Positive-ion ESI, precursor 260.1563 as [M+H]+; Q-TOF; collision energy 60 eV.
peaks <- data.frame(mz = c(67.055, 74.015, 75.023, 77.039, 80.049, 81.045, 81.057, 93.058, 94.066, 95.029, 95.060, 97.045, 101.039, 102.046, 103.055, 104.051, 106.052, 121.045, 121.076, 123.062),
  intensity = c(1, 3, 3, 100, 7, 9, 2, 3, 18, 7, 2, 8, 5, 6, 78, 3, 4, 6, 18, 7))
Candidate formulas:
C15H18FN3 (+2.1 ppm), C9H20F3N3O2 (-6.7 ppm), C10H21N5OS (+9.0 ppm); 5 CHNOPSFCl formulas within 10 ppm
Predicted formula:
C15H18FN3
In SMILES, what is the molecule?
CC(NC1CCc2[nH]ncc2C1)c1cccc(F)c1
